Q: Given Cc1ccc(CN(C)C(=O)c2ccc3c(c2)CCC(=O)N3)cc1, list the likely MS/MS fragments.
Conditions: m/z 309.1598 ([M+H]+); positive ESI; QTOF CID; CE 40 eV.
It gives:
m/e & intensity & label \\
174.056 & 11 & C10H8NO2+ \\
105.070 & 100 & C8H9+ \\
103.055 & 5 & C8H7+ \\
79.055 & 6 & C6H7+ \\
77.039 & 6 & C6H5+ \\
CCS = 178.8
